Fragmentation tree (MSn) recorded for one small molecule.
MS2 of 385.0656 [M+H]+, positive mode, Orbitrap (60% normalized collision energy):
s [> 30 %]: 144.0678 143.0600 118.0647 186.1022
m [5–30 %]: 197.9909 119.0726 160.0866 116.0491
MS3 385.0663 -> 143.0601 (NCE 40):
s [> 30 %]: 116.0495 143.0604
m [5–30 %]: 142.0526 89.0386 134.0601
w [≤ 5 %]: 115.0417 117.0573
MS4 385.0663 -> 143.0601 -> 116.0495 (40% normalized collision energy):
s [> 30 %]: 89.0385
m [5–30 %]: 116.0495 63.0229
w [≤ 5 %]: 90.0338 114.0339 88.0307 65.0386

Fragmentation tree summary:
C18H18BrN4O+ -(C9H11BrN2O)-> C9H7N2+ -(CHN)-> C8H6N+
{"formula": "C18H17BrN4O", "smiles": "CC(Nc1ccc(Br)cc1)C(=O)NN=Cc1c[nH]c2ccccc12"}
